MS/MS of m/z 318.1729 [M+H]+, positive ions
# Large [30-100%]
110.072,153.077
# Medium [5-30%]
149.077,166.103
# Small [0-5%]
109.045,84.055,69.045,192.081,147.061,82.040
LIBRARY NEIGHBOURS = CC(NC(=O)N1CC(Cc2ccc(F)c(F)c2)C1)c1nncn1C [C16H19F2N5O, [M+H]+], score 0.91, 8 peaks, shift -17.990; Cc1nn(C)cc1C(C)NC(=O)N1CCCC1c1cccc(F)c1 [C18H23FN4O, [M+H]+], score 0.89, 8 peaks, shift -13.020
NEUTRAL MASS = 317.1652
CANDIDATE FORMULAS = C16H20FN5O (+1.4 ppm), C10H22F3N5O3 (-5.8 ppm), C11H26F2N3O3P (-7.4 ppm), C12H26ClF2N3O2 (-8.0 ppm), C18H23NO4 (+9.2 ppm); 25 CHNOPSFCl formulas within 10 ppm
FORMULA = C16H20FN5O
DIAGNOSTIC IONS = 109.045 = fluorobenzyl
SMILES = CC(NC(=O)N1CCC(c2cccc(F)c2)C1)c1nncn1C
INSTRUMENT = Bruker timsTOF Pro 2
COLLISION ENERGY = 40 eV
CCS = 178.8
